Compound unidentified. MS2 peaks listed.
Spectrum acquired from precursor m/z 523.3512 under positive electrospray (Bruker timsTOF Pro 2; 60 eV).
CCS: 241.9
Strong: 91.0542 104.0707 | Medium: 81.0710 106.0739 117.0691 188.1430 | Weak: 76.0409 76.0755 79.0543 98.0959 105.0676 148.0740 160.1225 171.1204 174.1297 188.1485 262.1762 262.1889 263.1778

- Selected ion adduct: [2M+H]+
- What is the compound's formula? C16H23NO2
- Groups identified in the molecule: amide, benzene ring
- Connectivity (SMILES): CCOCC(=O)NC1CCC(Cc2ccccc2)C1
